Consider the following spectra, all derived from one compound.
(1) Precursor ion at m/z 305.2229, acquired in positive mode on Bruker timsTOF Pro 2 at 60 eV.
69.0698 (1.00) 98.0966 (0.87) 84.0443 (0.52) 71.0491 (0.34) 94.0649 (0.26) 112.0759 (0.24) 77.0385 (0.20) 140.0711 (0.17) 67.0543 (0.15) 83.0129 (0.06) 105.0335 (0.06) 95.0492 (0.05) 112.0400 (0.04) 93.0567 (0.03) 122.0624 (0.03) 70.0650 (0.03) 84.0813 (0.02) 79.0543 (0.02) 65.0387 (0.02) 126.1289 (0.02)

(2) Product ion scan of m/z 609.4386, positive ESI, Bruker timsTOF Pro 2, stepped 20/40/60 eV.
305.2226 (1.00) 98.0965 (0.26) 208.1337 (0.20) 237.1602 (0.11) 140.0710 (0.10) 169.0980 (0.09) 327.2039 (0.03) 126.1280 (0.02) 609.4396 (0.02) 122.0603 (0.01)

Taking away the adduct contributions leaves 304.2156 from 305.2229 as [M+H]+, 304.2157 from 609.4386 as [2M+H]+.
- What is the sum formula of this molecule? C18H28N2O2
- MS2 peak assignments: from the [2M+H]+ precursor, 305.2226 C18H29N2O2+, 237.1602 C13H21N2O2+, 208.1337 C12H18NO2+, 140.0710 C7H10NO2+, 98.0965 C6H12N+
- Tentative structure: C=CCN(C(=O)C1CC(=O)N(C2CCCC2)C1)C1CCCC1
- So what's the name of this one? N,1-dicyclopentyl-5-oxo-N-(prop-2-en-1-yl)pyrrolidine-3-carboxamide
